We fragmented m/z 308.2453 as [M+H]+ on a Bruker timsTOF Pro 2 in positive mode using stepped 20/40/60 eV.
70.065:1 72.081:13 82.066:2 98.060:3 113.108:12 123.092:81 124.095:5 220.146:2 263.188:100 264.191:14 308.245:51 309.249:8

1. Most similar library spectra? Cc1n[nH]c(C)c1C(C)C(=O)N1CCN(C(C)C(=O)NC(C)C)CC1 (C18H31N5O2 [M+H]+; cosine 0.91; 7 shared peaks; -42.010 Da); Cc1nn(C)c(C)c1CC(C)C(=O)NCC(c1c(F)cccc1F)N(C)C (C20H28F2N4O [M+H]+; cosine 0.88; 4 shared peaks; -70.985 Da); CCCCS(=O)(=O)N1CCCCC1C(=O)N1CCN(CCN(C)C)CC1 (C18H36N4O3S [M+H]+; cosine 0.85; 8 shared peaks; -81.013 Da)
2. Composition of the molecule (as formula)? C16H29N5O
3. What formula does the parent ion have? C16H30N5O+
4. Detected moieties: amide, tertiary amine, piperazine, pyrazole
5. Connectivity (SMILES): Cc1n[nH]c(C)c1C(C)C(=O)N1CCN(CCN(C)C)CC1
6. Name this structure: 2-(3,5-dimethyl-1H-pyrazol-4-yl)-1-{4-[2-(dimethylamino)ethyl]piperazin-1-yl}propan-1-one
